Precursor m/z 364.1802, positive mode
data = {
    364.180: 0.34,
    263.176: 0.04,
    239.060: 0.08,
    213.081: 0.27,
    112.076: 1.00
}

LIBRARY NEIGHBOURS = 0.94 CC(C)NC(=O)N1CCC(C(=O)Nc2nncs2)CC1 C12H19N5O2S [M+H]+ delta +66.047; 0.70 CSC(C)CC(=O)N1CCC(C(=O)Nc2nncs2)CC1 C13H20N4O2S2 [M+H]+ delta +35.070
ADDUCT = [M+H]+
FORMULA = C17H25N5O2S
SMILES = O=C(Nc1nncs1)C1CCN(C(=O)NCC2CC3CCC2C3)CC1
INSTRUMENT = Orbitrap ID-X
COLLISION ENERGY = 20% (normalized)
